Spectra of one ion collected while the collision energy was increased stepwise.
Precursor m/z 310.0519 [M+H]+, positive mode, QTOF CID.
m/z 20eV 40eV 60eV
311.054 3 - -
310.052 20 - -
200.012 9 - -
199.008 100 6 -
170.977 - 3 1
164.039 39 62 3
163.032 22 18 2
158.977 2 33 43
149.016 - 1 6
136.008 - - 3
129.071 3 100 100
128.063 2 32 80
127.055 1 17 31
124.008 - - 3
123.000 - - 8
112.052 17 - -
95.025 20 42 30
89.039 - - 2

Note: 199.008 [C10H9Cl2+] is the top peak at low CE, replaced by 129.071 [C10H9+] once the energy is high.
1. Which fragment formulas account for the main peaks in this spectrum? 199.008 C10H9Cl2+; 164.039 C10H9Cl+; 163.032 C10H8Cl+; 158.977 C7H5Cl2+; 129.071 C10H9+; 128.063 C10H8+; 127.055 C10H7+; 112.052 C4H6N3O+
2. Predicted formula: C14H13Cl2N3O
3. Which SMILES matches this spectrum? O=C(NC1CC(c2ccc(Cl)c(Cl)c2)C1)c1cc[nH]n1
